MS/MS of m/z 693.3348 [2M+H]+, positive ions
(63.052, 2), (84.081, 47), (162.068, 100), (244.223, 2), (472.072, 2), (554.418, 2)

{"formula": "C17H22N4O4", "fragments": "84.081 C5H10N+", "smiles": "CCOC(=O)C1(NC(=O)Cc2c(C)[nH]c3ccnn3c2=O)CCCC1", "instrument": "Bruker timsTOF Pro 2", "collision_energy": "60 eV", "ccs": "210.7"}
